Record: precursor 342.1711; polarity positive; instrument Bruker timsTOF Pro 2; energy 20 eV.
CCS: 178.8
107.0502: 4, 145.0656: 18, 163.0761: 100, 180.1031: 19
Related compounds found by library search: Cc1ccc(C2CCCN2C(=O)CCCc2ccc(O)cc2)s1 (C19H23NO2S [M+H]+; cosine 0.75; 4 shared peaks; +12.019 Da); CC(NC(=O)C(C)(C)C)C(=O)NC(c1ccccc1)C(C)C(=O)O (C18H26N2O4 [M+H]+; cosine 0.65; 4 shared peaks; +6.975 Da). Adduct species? [M+H]+. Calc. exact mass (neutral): 341.1627. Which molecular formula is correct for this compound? C20H23NO4. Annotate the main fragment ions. 180.1031 C10H14NO2+, 163.0761 C10H11O2+, 145.0656 C10H9O+, 107.0502 C7H7O+. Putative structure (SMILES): OCC1(NCc2cccc3c2OCCCO3)CCOc2ccccc21.
